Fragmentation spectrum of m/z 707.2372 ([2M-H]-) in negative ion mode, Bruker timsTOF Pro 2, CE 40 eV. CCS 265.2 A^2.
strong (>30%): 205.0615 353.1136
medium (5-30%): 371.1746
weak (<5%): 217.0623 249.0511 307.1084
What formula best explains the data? C19H18N2O5
Resolved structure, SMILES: O=C(O)CN(CCc1ccccc1)C(=O)c1ccc2c(c1)NC(=O)CO2
